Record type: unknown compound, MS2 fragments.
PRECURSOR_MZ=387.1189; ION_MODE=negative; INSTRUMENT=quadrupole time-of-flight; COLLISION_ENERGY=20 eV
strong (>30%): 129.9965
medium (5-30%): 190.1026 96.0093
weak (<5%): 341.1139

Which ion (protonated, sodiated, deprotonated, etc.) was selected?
[M+HCOO]-
Formula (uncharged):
C16H20F2N2O2S
Identity:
2-[(carbamoylmethyl)sulfanyl]-N-{[1-(2,6-difluorophenyl)cyclopentyl]methyl}acetamide
Suggested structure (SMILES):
NC(=O)CSCC(=O)NCC1(c2c(F)cccc2F)CCCC1
